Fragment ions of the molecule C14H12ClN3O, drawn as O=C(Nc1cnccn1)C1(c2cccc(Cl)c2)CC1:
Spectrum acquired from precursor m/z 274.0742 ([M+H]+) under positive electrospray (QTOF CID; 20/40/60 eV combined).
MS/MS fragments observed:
89.040=3 C7H5+
96.056=11 C4H6N3+
97.040=9
108.056=3 C5H6N3+
115.055=67 C9H7+
116.062=63 C9H8+
149.016=3 C9H6Cl+
151.032=30 C9H8Cl+
246.080=4 C13H13ClN3+
274.075=100 C14H13ClN3O+
Ion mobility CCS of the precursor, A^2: 169.4
